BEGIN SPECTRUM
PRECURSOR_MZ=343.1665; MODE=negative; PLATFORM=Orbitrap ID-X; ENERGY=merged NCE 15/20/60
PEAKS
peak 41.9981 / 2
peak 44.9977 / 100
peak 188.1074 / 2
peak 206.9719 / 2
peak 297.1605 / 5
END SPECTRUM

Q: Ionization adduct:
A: [M+HCOO]-
Q: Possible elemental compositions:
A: C18H22N2O2 (+0.6 ppm), C8H20F2N8O2 (+1.9 ppm), C12H28Cl2N4 (-2.7 ppm), C15H23FN2O3 (-3.3 ppm), C13H23ClN6 (+3.4 ppm); 13 CHNOPSFCl formulas within 5 ppm
Q: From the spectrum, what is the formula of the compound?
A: C18H22N2O2
Q: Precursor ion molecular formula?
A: C19H23N2O4-
Q: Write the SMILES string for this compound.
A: Cc1noc(C)c1CNC(=O)CC1CCCc2ccccc21
